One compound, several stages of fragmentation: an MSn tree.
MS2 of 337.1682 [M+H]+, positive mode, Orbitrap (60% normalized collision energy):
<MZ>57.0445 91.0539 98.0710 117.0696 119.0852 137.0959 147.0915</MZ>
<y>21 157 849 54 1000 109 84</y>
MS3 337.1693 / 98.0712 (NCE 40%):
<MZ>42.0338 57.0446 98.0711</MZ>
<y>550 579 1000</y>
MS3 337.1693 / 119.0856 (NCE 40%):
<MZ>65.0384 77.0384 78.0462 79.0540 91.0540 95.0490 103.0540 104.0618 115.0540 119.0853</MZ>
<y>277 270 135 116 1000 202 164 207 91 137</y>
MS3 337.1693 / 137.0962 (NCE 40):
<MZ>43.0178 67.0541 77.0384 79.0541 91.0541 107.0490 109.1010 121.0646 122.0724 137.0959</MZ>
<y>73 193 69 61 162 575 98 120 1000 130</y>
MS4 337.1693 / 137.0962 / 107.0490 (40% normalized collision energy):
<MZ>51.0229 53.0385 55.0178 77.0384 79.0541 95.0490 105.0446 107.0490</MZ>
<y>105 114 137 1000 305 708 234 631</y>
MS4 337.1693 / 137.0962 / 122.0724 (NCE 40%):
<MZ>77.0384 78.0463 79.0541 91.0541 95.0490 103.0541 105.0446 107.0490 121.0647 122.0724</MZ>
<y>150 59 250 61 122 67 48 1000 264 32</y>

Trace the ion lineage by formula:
C16H25N4O2S+, minus C12H17NO2S gives C4H8N3+
C16H25N4O2S+, minus C7H14N4O2S gives C9H11+
What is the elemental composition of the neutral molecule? C16H24N4O2S. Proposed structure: Cc1cc(C)c(S(=O)(=O)NCC(C)n2nc(C)nc2C)c(C)c1.
